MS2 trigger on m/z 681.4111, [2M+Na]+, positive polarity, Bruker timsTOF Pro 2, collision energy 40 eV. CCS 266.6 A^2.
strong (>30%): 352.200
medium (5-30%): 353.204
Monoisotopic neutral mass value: 329.2103. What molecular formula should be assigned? C19H27N3O2.
